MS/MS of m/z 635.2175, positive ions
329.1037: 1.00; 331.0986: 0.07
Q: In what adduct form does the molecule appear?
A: [2M+Na]+
Q: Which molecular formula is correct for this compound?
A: C16H19ClN2O2
Q: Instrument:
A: Bruker timsTOF Pro 2
Q: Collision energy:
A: 20/40/60 eV combined
Q: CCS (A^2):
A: 235.4
